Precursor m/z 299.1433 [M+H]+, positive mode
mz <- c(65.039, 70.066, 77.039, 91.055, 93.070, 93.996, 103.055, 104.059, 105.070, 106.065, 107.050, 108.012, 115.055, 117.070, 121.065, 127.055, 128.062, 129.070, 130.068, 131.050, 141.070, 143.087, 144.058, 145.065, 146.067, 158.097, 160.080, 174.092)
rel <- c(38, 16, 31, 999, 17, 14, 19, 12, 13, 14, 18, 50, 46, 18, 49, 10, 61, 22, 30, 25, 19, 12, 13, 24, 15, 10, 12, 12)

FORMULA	C14H22N2O3S
SMILES	COc1ccccc1CC1CCCN1S(=O)(=O)N(C)C
INSTRUMENT	Bruker timsTOF Pro 2
COLLISION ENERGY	60 eV
CCS	159.1
